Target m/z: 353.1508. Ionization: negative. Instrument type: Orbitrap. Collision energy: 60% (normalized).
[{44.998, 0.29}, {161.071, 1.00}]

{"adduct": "[M+HCOO]-", "neutral_mass": "308.1525", "formula": "C19H20N2O2", "smiles": "C1(=O)CCc2cc(NC(=O)CCCc3ccccc3)ccc2N1"}
